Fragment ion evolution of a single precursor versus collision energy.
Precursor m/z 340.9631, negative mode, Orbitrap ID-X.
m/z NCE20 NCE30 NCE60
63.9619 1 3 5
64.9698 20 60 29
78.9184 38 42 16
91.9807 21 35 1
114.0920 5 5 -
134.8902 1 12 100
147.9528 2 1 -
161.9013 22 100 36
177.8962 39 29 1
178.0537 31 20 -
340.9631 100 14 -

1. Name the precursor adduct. [M-H]-
2. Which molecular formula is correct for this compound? C9H15BrN2O3S2
3. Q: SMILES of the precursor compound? CC(C)CC(O)CNS(=O)(=O)c1sncc1Br
